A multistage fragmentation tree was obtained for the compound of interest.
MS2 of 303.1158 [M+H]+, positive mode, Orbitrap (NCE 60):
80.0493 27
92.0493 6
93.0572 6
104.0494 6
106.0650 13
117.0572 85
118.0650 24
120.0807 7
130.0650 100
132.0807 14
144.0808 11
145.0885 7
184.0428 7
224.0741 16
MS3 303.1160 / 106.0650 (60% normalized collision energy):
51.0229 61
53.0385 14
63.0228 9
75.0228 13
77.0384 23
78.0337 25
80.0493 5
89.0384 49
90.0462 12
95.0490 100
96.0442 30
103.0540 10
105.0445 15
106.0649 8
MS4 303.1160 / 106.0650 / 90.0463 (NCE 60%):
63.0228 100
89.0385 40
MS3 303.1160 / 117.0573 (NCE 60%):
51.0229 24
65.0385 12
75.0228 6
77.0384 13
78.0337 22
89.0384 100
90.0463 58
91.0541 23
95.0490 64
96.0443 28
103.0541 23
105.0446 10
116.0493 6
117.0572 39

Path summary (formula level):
C16H19N2O2S+, minus C9H11NO2S gives C7H8N+, minus H2N gives C7H6+
C16H19N2O2S+, minus C8H12NO2S gives C8H7N+
Identify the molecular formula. C16H18N2O2S
Write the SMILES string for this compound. CS(=O)(=O)c1ccccc1N1CCCC1c1cccnc1
